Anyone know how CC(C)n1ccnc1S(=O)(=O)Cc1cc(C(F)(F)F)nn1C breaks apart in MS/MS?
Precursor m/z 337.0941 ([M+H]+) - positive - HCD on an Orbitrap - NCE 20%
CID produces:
69.0447 320 C3H5N2+
81.0447 23 C4H5N2+
111.0916 999 C6H11N2+
157.0431 32 C6H9N2OS+
163.0478 995 C6H6F3N2+
211.0793 150
231.0856 801
273.1326 758
295.0478 110 C9H10F3N4O2S+
337.0944 82 C12H16F3N4O2S+
